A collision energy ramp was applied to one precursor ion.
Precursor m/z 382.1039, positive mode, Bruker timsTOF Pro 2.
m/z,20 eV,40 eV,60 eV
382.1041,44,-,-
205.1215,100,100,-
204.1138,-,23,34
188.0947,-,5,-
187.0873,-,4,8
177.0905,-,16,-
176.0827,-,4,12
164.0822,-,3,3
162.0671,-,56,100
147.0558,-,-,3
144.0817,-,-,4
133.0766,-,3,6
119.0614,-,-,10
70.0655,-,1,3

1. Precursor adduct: [M+H]+
2. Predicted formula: C17H17F2N3O3S
3. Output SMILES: NC(=O)c1ccc(N2CCCC2)c(NS(=O)(=O)c2ccc(F)cc2F)c1
